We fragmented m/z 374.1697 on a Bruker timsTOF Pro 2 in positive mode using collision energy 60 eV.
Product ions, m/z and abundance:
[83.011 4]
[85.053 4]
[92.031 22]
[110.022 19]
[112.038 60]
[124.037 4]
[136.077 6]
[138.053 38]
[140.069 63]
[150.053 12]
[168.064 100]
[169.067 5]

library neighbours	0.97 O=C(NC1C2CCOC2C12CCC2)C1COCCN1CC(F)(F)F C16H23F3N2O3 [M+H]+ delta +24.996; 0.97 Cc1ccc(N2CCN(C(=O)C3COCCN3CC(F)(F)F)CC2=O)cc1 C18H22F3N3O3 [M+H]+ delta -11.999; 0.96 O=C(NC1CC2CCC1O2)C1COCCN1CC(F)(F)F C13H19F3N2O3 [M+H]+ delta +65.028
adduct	[M+H]+
formula	C17H22F3N3O3
fragments	168.064 C6H9F3NO+; 150.053 C6H7F3N+; 140.069 C5H9F3N+; 138.053 C5H7F3N+; 112.038 C3H5F3N+; 110.022 C3H3F3N+; 92.031 C3H4F2N+; 83.011 C2H2F3+
smiles	O=C(C1COCCN1CC(F)(F)F)N1CCN(c2ccc(O)cc2)CC1
name	4-{4-[4-(2,2,2-trifluoroethyl)morpholine-3-carbonyl]piperazin-1-yl}phenol
